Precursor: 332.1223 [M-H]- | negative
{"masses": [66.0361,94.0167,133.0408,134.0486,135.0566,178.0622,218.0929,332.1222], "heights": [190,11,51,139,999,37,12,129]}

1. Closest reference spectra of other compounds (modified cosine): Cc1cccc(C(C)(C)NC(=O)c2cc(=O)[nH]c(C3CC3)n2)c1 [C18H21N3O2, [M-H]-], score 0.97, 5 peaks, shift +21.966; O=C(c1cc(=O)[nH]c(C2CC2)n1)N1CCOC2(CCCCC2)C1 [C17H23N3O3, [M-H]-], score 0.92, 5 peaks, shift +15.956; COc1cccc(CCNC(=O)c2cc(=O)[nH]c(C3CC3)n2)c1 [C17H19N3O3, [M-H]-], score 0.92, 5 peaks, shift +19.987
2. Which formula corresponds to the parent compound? C17H17F2N3O2
3. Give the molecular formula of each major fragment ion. 178.0622 C8H8N3O2-; 135.0566 C7H7N2O-; 134.0486 C7H6N2O-; 133.0408 C7H5N2O-
4. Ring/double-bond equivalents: 10
5. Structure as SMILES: CC(C)(NC(=O)c1cc(=O)[nH]c(C2CC2)n1)c1ccc(F)c(F)c1
6. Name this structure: 2-cyclopropyl-N-[2-(3,4-difluorophenyl)propan-2-yl]-6-oxo-1,6-dihydropyrimidine-4-carboxamide
7. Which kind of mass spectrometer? Bruker timsTOF Pro 2
8. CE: 40 eV
9. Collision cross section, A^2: 184.2
